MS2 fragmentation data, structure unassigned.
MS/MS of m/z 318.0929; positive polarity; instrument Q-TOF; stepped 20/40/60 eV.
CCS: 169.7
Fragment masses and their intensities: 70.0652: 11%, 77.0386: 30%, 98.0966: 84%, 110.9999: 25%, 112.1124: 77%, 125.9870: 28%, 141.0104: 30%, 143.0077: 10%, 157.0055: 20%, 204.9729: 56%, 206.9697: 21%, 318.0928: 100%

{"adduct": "[M+H]+", "fragments": "204.9729 C7H6ClO3S+; 141.0104 C7H6ClO+; 125.9870 C6H3ClO+; 112.1124 C7H14N+; 110.9999 C6H4Cl+; 98.0966 C6H12N+; 77.0386 C6H5+; 70.0652 C4H8N+", "formula": "C14H20ClNO3S", "smiles": "COc1cc(S(=O)(=O)N2CC(C)CC(C)C2)ccc1Cl"}
